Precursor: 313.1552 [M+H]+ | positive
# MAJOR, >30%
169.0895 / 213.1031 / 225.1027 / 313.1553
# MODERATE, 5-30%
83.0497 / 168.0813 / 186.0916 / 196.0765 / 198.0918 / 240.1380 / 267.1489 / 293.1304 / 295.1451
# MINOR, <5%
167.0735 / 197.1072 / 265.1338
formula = C18H20N2O3
fragments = 295.1451 C18H19N2O2+; 225.1027 C14H13N2O+; 213.1031 C13H13N2O+; 169.0895 C12H11N+; 168.0813 C12H10N+
groups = amide, alcohol, benzene ring, pyridine
smiles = O=C(NCC1(O)CCOC1)c1cc(C2CC2)nc2ccccc12
name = 2-cyclopropyl-N-[(3-hydroxyoxolan-3-yl)methyl]quinoline-4-carboxamide
instrument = Bruker timsTOF Pro 2
collision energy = 40 eV
ccs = 179.2
